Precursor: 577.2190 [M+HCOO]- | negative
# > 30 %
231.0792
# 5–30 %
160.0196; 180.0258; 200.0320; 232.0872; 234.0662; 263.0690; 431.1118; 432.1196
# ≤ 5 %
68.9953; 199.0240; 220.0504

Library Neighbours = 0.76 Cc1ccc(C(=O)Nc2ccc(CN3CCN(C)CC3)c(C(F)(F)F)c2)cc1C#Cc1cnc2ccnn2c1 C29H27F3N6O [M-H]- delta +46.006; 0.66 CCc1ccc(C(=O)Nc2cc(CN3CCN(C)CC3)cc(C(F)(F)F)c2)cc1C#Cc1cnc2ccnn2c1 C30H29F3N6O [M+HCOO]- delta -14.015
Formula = C29H27F3N6O
Fragments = 263.0690 C15H10F3O-; 232.0872 C15H10N3-
Smiles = Cc1ccc(C(=O)Nc2ccc(CN3CCN(C)CC3)c(C(F)(F)F)c2)cc1C#Cc1cnc2[nH]ncc2c1
Instrument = Orbitrap ID-X
Collision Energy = NCE 60
